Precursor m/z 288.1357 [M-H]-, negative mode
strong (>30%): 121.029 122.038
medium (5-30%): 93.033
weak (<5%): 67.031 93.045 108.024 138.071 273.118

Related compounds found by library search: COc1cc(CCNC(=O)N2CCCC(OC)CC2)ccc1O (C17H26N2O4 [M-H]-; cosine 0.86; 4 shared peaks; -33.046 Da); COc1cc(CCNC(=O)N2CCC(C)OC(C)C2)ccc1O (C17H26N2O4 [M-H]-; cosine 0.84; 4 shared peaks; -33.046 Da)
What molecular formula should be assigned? C15H19N3O3
What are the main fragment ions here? 121.029 C7H5O2-, 93.033 C6H5O-, 67.031 C3H3N2-
Which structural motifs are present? amide; phenol; methoxy; benzene ring; pyrazole
Structure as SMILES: COc1cc(CCNC(=O)CCn2cccn2)ccc1O
Instrument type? Bruker timsTOF Pro 2
Which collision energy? 40 eV
Collision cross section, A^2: 166.0
